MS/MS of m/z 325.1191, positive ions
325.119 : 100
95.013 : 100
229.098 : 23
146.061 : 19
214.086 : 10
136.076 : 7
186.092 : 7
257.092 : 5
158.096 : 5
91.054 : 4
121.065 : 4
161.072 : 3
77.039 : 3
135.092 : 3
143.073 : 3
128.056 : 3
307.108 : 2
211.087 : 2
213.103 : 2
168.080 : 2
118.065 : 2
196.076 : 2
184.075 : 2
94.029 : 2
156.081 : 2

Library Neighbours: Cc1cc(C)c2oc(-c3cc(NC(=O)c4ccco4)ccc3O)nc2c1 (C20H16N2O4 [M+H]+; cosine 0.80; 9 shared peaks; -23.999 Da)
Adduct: [M+H]+
Candidate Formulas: C18H16N2O4 (+2.5 ppm), C10H21Cl2F3N4 (+7.1 ppm), C9H15F3N8S (+7.9 ppm), C13H14F2N6O2 (-8.7 ppm); 62 CHNOPSFCl formulas within 10 ppm
Formula: C18H16N2O4
Diagnostic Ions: 77.039 = phenyl
Name: N-[4-(furan-2-amido)-2,5-dimethylphenyl]furan-2-carboxamide
Smiles: O=C(Nc1cc(C)c(NC(=O)c2ccco2)cc1C)c1ccco1
Instrument: Bruker timsTOF Pro 2
Collision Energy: stepped 20/40/60 eV
Ccs: 181.6
